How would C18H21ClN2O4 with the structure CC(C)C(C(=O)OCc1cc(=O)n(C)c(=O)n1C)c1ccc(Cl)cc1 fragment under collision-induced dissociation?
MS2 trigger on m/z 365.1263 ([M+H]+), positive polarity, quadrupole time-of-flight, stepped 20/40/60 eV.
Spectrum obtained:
strong (>30%): 125.016 [C7H6Cl+] 125.071 [C6H9N2O+] 365.127 [C18H22ClN2O4+]
medium (5-30%): 154.074 [C7H10N2O2+] 167.063 [C10H12Cl+] 170.068 [C7H10N2O3+] 171.077 [C7H11N2O3+]
weak (<5%): 139.031 [C8H8Cl+] 155.046 [C6H7N2O3+] 319.121 [C17H20ClN2O2+]
